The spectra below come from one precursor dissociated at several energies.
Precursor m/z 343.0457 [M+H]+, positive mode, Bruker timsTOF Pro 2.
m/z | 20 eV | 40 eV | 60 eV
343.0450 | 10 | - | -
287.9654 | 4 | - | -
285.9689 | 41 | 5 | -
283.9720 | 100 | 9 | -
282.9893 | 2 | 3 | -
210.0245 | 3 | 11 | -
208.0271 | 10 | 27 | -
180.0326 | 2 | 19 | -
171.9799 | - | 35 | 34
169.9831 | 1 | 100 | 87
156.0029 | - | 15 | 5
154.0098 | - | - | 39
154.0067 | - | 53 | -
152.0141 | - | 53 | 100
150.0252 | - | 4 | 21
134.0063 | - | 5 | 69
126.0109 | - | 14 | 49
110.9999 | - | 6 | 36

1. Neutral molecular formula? C13H15ClN4OS2
2. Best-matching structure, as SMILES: c1cccc(Nc2nnc(SCC(=O)NC(C)C)s2)c1Cl
3. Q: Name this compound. 2-({5-[(2-chlorophenyl)amino]-1,3,4-thiadiazol-2-yl}sulfanyl)-N-(propan-2-yl)acetamide
